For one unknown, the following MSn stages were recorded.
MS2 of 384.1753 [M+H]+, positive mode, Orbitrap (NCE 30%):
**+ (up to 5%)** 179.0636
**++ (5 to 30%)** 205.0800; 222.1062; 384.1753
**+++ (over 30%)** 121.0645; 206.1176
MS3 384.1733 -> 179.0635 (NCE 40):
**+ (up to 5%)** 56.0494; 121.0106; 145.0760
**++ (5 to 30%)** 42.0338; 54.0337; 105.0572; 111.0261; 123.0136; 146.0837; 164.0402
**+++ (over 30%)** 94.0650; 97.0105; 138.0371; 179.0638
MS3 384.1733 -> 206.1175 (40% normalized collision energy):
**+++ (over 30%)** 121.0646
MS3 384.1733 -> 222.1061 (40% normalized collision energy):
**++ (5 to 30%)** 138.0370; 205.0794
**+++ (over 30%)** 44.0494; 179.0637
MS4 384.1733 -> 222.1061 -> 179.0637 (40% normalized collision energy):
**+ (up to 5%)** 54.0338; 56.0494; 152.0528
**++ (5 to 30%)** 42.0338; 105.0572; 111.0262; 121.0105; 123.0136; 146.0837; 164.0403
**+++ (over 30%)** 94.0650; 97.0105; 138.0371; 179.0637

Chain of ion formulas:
C21H26N3O2S+ -(C12H15NO2)-> C9H11N2S+
C21H26N3O2S+ -(C9H10N2S)-> C12H16NO2+
C21H26N3O2S+ -(C10H10O2)-> C11H16N3S+ -(C2H5N)-> C9H11N2S+
Q: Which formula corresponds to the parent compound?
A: C21H25N3O2S
Q: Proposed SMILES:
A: COc1ccc(CCC(=O)NCCn2nc(C)c(-c3cccs3)c2C)cc1
